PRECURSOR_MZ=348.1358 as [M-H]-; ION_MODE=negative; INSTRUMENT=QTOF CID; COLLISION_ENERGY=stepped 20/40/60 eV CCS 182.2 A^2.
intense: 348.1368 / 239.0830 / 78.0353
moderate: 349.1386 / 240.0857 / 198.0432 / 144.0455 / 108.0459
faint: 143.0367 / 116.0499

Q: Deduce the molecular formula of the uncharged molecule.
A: C20H19N3O3
Q: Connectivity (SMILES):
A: O=C(c1cccc2ccc(O)nc12)N1CCC(OCc2ccncc2)C1
